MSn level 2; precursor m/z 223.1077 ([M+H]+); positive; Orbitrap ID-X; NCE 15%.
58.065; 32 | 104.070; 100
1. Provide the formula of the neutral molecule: C11H14N2O3
2. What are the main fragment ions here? 104.070 C4H10NO2+; 58.065 C3H8N+
3. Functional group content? carboxylic acid, urea, benzene ring
4. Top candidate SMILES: CC(C)(NC(=O)Nc1ccccc1)C(=O)O
